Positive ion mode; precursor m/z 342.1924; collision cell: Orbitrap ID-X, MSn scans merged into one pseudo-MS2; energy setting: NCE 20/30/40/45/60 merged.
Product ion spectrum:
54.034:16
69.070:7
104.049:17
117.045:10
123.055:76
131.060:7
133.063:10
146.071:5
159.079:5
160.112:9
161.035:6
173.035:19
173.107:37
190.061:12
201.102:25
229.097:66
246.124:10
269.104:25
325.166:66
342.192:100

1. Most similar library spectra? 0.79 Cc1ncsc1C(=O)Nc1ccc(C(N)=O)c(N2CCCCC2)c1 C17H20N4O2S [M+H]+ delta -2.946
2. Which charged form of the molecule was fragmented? [M+H]+
3. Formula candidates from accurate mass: C18H23N5O2 (-0.2 ppm), C12H29Cl2N7 (-3.0 ppm), C17H27NO6 (+3.8 ppm); 16 CHNOPSFCl formulas within 5 ppm
4. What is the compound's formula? C18H23N5O2
5. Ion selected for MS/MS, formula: C18H24N5O2+
6. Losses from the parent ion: H3N (ammonia) to 325.166
7. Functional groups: amide, aniline nitrogen, benzene ring, piperidine, pyrazole
8. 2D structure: Cc1cc(C(=O)Nc2ccc(C(N)=O)c(N3CCCCC3)c2)n(C)n1
